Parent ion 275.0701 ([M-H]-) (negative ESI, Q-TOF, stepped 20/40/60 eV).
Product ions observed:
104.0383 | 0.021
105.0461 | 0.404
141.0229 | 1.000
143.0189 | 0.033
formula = C13H13ClN4O
precursor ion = C13H12ClN4O-
smiles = Cc1nccc(NC(=O)NCc2ccncc2)c1Cl
name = 3-(3-chloro-2-methylpyridin-4-yl)-1-[(pyridin-4-yl)methyl]urea
